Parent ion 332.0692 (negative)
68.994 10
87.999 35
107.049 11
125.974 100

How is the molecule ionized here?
[M-H]-
Suggest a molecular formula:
C13H14F3N3O2S
Label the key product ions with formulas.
107.049 C7H7O-; 68.994 CF3-
Compound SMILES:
COc1ccc(OC)c(CNc2nnc(CC(F)(F)F)s2)c1
Which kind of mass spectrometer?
Bruker timsTOF Pro 2
Collision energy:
60 eV
CCS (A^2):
173.8
